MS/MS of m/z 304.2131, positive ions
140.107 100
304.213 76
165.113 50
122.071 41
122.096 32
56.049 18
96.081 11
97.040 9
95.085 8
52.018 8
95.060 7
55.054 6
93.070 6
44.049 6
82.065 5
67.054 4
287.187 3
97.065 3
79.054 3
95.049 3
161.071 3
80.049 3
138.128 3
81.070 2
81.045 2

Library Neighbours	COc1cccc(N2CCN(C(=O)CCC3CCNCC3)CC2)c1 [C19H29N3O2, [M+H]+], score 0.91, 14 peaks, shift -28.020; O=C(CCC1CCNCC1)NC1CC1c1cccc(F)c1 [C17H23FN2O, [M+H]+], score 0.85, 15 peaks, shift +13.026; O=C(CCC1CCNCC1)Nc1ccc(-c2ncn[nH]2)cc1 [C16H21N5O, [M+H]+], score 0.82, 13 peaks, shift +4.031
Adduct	[M+H]+
Formula	C16H25N5O
Smiles	O=C(CCC1CCNCC1)N1CCN(c2cnccn2)CC1
Instrument	Orbitrap ID-X, MSn scans merged into one pseudo-MS2
Collision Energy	stepped or merged NCE 20/30/40/60
